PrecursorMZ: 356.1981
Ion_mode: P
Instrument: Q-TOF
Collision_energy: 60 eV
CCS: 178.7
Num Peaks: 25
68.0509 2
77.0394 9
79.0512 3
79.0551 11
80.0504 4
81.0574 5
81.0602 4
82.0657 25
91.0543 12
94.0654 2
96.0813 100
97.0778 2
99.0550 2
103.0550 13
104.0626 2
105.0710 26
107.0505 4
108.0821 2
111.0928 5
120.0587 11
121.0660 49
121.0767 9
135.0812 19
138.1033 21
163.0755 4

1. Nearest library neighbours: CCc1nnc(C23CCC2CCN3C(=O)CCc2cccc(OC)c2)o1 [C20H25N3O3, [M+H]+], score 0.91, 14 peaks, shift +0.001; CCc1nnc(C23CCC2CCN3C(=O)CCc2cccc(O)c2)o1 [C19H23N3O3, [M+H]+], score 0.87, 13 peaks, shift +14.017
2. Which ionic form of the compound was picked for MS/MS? [M+H-H2O]+
3. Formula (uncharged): C18H24FN7O
4. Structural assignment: O=C(NCC12CCCC1CN(c1ccc3nnnn3n1)C2)C1(F)CCCC1
